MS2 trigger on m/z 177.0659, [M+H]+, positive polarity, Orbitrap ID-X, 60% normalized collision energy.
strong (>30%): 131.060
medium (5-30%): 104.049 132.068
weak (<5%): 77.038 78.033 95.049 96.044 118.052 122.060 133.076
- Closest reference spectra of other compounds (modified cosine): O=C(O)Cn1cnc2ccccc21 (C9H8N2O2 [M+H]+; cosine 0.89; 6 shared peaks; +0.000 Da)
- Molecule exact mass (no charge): 176.0586
- Predicted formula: C9H8N2O2
- Which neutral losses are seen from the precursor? CH2O2 (formic acid (or H2O + CO)) to 131.060
- Determine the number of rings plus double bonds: 7
- Structure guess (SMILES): c1(CC(=O)O)c[nH]c2ncccc12
